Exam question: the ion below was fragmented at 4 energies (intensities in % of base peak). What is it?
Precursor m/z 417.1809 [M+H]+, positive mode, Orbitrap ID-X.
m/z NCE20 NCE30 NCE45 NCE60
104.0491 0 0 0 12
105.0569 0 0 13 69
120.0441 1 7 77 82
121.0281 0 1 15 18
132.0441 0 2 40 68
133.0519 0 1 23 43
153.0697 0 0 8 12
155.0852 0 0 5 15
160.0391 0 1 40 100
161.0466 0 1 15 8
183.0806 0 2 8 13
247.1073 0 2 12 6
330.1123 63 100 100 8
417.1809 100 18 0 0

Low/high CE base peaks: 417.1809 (C25H25N2O4+) / 160.0391 (C9H6NO2+).
{"formula": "C25H24N2O4", "name": "2-(biphenyl-4-yloxy)-N-[4-(morpholin-4-ylcarbonyl)phenyl]acetamide", "smiles": "O=C(COc1ccc(-c2ccccc2)cc1)Nc1ccc(C(=O)N2CCOCC2)cc1"}
